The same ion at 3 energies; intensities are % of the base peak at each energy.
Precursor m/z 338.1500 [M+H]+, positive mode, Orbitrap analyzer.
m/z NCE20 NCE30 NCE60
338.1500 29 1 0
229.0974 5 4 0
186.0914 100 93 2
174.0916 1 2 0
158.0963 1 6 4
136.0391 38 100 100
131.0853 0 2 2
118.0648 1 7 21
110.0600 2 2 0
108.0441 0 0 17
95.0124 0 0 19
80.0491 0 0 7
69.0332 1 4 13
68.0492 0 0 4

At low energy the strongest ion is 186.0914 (C12H12NO+), but at high energy 136.0391 (C7H6NO2+) outgrows it.
fragments: 186.0914 C12H12NO+, 136.0391 C7H6NO2+, 118.0648 C8H8N+, 108.0441 C6H6NO+
formula: C19H19N3O3
smiles: c1cc(=O)n(C)cc1C(=O)NCCc1coc(-c2ccc(C)cc2)n1
